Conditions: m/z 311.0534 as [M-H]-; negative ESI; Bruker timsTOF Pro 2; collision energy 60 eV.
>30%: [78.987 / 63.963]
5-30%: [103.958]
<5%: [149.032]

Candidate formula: C13H16N2O3S2. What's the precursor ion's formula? C13H15N2O3S2-. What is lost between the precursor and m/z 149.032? C5H8NO3S. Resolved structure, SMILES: CCS(=O)(=O)CC(=O)Nc1nc2c(C)ccc(C)c2s1.
